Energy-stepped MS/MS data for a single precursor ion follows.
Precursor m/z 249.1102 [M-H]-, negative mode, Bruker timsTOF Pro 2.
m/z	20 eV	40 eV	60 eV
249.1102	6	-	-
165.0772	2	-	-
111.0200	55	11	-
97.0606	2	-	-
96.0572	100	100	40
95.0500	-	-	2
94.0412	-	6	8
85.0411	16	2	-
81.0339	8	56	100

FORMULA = C10H14N6O2
SMILES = Cc1noc(C(C)NC(=O)Nc2ccnn2C)n1
